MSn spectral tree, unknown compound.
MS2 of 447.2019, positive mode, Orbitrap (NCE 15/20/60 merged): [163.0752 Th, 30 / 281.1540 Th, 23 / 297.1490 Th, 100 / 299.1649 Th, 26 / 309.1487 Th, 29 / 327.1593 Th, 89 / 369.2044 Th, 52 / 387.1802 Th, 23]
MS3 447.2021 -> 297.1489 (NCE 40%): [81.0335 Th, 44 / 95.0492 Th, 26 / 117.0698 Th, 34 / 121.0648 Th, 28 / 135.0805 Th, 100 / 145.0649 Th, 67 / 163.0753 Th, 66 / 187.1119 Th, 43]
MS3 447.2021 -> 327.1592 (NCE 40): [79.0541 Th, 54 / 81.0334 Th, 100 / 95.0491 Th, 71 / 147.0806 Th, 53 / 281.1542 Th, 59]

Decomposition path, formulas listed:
C24H31O8+ -(C5H10O5)-> C19H21O3+
C24H31O8+ -(C4H8O4)-> C20H23O4+
Adduct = [M+H]+
Formula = C24H30O8
Class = Dicarboxylic acids and derivatives
Smiles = CC(=O)OCC12C(=O)CC(C)C3(CC(c4ccoc4)OC3OC(C)=O)C1CCCC21CO1
Name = Gnaphalidin
